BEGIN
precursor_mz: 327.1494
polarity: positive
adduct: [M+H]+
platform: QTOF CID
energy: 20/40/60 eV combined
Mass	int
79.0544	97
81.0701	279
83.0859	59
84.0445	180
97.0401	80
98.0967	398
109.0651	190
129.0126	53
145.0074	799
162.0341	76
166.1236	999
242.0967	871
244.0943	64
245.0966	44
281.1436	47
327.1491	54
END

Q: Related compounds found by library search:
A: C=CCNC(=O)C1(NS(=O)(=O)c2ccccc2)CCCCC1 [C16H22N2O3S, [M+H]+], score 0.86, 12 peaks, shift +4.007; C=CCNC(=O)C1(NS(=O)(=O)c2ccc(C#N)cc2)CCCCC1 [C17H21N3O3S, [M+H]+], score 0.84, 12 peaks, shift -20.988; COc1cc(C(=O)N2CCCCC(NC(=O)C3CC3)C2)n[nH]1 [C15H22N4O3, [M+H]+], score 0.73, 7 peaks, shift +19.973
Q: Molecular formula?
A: C14H22N4O3S
Q: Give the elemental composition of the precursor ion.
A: C14H23N4O3S+
Q: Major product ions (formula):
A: 242.0967 C10H16N3O2S+; 166.1236 C10H16NO+; 145.0074 C4H5N2O2S+; 109.0651 C7H9O+; 98.0967 C6H12N+; 84.0445 C4H6NO+; 81.0701 C6H9+; 79.0544 C6H7+
Q: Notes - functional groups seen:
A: amide; sulfonamide; pyrazole
Q: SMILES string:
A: C=CCNC(=O)C1(NS(=O)(=O)c2cnn(C)c2)CCCCC1
